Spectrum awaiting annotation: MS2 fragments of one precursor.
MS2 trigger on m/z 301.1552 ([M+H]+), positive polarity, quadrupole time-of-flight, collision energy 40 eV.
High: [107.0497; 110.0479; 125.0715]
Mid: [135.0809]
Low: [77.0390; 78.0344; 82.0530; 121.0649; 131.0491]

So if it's [M+H]+, the molecule itself is 301.1552 - 1.0073 = 300.1479 Da.
How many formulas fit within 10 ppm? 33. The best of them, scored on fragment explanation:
C10H20N8OS -0.5 ppm, 99%
C17H20N2O3 +1.8 ppm, 99%
C14H21FN2O4 -2.0 ppm, 99%
Result: C17H20N2O3 (+1.8 ppm, RDBE 9). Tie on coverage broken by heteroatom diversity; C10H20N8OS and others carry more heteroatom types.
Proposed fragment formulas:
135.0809 C9H11O+, loss of C8H10N2O2
125.0715 C6H9N2O+, loss of C11H12O2
110.0479 C5H6N2O+, loss of C12H15O2
107.0497 C7H7O+, loss of C10H14N2O2; hydroxybenzyl
Portions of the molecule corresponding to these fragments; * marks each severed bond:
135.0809 *Cc1ccc(OCC)cc1
125.0715 *Nc1ncccc1OC
110.0479 *Nc1ncccc1O*
Formula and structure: C17H20N2O3; CCOc1ccc(CCC(=O)Nc2ncccc2OC)cc1
